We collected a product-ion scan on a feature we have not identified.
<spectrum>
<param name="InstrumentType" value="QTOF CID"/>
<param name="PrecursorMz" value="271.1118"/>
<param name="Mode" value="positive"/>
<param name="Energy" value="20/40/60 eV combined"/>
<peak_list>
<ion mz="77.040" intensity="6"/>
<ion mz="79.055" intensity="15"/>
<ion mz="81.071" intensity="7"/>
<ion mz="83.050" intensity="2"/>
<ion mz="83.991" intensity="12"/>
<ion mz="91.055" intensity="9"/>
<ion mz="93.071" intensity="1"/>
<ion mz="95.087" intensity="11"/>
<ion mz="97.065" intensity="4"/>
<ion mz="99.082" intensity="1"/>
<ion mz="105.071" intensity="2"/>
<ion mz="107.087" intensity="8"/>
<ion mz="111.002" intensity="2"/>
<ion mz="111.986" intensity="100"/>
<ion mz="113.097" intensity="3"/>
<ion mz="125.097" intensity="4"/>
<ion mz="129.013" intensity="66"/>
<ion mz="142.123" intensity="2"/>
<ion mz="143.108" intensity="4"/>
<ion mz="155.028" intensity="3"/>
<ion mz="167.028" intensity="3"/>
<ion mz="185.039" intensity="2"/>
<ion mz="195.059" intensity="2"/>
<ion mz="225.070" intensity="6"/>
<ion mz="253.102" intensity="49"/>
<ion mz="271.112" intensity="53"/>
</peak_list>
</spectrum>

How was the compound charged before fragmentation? [M+H]+
Precursor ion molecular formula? C12H19N2O3S+
Annotate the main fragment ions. 253.102 C12H17N2O2S+, 129.013 C4H5N2OS+, 111.986 C4H2NOS+, 83.991 C3H2NS+, 79.055 C6H7+
Which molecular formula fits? C12H18N2O3S
Count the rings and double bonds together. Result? 5
Groups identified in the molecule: amide, alcohol, thiazole
Enter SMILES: O=C(NC(CCO)C1CCOCC1)c1cscn1
